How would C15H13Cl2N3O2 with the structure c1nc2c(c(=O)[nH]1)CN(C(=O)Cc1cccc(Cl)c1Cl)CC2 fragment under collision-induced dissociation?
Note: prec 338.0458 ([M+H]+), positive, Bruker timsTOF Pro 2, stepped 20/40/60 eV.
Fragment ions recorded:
STRONG (>30%): m/z 108.045 [C6H6NO+] / 123.056 [C6H7N2O+] / 152.082 [C7H10N3O+] / 158.977 [C7H5Cl2+] / 338.046 [C15H14Cl2N3O2+]
MEDIUM (5-30%): m/z 80.050 [C5H6N+] / 107.062 / 125.071 [C6H9N2O+] / 135.056 [C7H7N2O+]
WEAK (<5%): m/z 96.045 [C5H6NO+] / 123.001 [C7H4Cl+]
